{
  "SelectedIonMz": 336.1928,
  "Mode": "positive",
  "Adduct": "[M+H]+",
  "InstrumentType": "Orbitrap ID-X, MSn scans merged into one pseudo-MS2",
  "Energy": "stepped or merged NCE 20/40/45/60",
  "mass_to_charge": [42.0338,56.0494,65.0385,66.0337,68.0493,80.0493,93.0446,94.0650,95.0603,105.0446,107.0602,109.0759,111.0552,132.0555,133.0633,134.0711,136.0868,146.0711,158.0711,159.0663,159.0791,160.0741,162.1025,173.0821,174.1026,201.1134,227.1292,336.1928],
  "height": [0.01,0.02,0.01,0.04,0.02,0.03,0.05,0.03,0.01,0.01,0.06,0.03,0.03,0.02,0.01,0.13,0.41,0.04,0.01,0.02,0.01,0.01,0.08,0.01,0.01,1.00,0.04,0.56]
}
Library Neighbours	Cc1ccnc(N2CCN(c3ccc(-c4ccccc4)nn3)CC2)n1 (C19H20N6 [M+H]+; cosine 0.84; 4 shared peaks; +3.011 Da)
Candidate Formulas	C18H21N7 (-1.0 ppm), C17H31ClFNS (+1.6 ppm), C20H24F3N (-1.7 ppm), C15H27F2N3OS (+3.7 ppm), C15H22FN7O (-4.4 ppm); 12 CHNOPSFCl formulas within 5 ppm
Formula	C18H21N7
Name	2-(4-{2-cyclopropylpyrazolo[1,5-a]pyrazin-4-yl}piperazin-1-yl)-4-methylpyrimidine
Smiles	Cc1ccnc(N2CCN(c3nccn4nc(C5CC5)cc34)CC2)n1
